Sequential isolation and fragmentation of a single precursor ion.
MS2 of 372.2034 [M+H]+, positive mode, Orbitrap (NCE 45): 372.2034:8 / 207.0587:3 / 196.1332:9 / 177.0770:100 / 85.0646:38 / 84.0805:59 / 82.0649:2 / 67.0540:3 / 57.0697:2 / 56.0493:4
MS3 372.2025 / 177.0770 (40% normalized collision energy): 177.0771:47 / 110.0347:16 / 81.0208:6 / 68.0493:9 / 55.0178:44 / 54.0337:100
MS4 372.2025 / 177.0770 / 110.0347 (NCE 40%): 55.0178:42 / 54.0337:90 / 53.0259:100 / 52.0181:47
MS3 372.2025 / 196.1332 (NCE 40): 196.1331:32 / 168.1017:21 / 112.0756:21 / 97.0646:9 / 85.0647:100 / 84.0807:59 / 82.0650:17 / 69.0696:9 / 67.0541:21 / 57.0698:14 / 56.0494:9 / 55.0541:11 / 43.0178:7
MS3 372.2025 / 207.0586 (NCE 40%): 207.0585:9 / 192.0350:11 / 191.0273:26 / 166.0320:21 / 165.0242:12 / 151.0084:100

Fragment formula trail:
C19H26N5O3+, minus C11H17NO2 gives C8H9N4O+
C19H26N5O3+, minus C8H8N4O gives C11H18NO2+
formula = C19H25N5O3
name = 3-[({3-cyclopropyl-[1,2,4]triazolo[4,3-b]pyridazin-6-yl}oxy)methyl]-1-(oxane-2-carbonyl)pyrrolidine
smiles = N1(C(=O)C2CCCCO2)CCC(COc2ccc3nnc(C4CC4)n3n2)C1
